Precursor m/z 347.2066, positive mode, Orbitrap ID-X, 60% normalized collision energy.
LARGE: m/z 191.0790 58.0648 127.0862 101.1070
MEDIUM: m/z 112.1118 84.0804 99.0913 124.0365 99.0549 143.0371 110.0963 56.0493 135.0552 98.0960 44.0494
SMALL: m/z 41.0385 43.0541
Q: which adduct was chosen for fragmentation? [M+H]+
Which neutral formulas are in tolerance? C13H27ClN8O (-0.9 ppm), C11H23FN10O2 (+1.1 ppm), C18H26N4O3 (-3.4 ppm), C10H27FN6O6 (+4.9 ppm); 17 CHNOPSFCl formulas within 5 ppm
What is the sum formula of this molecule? C18H26N4O3
Annotated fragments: 127.0862 C6H11N2O+, 101.1070 C5H13N2+, 58.0648 C3H8N+
Anyone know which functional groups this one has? amide; urea; benzene ring
Identify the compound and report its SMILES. CC(=O)Nc1cccc(NC(=O)N2CCCN(C(=O)C(C)C)CC2)c1
